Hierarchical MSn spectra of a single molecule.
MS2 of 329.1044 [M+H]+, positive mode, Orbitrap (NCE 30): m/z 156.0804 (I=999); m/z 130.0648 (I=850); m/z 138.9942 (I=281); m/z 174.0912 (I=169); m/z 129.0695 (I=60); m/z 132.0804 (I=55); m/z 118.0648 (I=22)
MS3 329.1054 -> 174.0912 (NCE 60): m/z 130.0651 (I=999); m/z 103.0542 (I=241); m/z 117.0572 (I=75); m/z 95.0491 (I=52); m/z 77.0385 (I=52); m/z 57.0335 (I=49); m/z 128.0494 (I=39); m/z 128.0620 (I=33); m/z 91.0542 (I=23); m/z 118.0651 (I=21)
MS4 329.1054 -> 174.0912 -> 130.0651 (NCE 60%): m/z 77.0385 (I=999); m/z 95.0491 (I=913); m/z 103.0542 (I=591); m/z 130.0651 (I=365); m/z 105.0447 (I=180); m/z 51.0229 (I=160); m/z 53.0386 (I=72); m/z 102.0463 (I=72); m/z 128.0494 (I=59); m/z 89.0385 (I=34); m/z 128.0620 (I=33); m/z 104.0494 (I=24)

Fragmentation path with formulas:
C18H18ClN2O2+ -(C7H6ClNO)-> C11H12NO+ -(C2H4O)-> C9H8N+
Anyone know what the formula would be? C18H17ClN2O2. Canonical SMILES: O=C(NC(CO)Cc1c[nH]c2ccccc12)c1ccc(Cl)cc1.
